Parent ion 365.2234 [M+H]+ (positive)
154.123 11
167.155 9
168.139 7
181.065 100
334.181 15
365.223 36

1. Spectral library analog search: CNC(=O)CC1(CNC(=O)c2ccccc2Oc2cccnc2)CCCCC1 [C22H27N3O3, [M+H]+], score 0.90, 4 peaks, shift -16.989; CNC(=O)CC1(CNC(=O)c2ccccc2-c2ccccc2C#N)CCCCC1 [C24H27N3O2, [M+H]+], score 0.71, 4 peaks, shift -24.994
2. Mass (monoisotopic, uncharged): 364.2151
3. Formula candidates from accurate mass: C14H30FN6O2P (+2.6 ppm), C23H28N2O2 (+2.9 ppm), C20H32N2O2S (-6.4 ppm); 33 CHNOPSFCl formulas within 10 ppm
4. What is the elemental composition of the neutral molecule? C23H28N2O2
5. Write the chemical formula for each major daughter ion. 334.181 C22H24NO2+, 181.065 C13H9O+, 154.123 C9H16NO+
6. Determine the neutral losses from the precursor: CH5N (methylamine) to 334.181
7. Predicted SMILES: CNC(=O)CC1(CNC(=O)c2ccccc2-c2ccccc2)CCCCC1
8. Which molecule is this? N-({1-[(methylcarbamoyl)methyl]cyclohexyl}methyl)-[1,1'-biphenyl]-2-carboxamide
9. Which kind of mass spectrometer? Bruker timsTOF Pro 2
10. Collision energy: 20 eV
11. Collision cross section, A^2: 186.7
